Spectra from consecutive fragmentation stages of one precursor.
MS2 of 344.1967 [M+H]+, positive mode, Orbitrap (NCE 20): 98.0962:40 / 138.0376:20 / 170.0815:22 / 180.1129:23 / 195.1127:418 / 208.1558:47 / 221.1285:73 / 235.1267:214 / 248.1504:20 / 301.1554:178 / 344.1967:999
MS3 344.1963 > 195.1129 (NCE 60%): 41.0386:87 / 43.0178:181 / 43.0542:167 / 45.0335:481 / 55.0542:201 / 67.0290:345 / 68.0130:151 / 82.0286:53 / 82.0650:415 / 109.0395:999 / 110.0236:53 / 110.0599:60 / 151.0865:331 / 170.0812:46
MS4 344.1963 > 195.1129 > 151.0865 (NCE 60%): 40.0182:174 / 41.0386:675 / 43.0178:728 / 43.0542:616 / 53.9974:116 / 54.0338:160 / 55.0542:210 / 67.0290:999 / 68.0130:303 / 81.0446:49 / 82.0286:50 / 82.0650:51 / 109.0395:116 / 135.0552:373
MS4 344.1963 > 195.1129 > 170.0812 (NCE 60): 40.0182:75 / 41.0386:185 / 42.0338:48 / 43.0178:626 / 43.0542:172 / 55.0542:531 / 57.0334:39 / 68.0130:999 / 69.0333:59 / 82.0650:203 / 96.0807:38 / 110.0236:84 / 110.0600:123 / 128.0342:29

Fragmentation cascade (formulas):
C19H26N3O3+ -(C9H11NO)-> C10H15N2O2+ -(C2H4O)-> C8H11N2O+
1. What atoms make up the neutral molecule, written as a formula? C19H25N3O3
2. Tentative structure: COc1ccccc1N1CCN(C(=O)c2nc(C(C)C)oc2C)CC1
3. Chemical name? 1-(2-METHOXYPHENYL)-4-[5-METHYL-2-(PROPAN-2-YL)-1,3-OXAZOLE-4-CARBONYL]PIPERAZINE
